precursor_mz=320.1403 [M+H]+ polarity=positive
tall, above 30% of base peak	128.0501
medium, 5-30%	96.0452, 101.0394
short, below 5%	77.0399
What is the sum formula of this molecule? C19H17N3O2
What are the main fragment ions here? 128.0501 C9H6N+; 96.0452 C5H6NO+
Groups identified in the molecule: amide, benzene ring, pyridine, pyrrolidine
Putative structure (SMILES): O=C(c1nccc2ccccc12)N1CCC(Oc2ccncc2)C1
Instrument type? Bruker timsTOF Pro 2
Collision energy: 60 eV
Collision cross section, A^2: 178.3
